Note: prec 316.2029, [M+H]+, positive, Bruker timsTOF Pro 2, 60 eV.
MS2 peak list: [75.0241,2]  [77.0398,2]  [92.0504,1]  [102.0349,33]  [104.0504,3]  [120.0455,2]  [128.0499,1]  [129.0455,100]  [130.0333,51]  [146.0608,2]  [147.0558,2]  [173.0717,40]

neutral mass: 315.1947
precursor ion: C18H26N3O2+
formula: C18H25N3O2
rdbe: 8
smiles: C1CN(CCn2cnc3ccccc3c2=O)CC1(CO)CCC
